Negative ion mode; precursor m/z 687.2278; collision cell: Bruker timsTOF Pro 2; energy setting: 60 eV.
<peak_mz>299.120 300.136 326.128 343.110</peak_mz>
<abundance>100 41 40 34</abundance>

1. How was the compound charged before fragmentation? [2M-H]-
2. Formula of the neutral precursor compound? C18H17FN2O4
3. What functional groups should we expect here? carboxylic acid, amide, benzene ring, pyridine, piperidine, aryl fluoride
4. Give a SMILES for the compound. O=C(O)c1ccc(C(=O)N2CCC(Oc3ccc(F)cc3)CC2)cn1
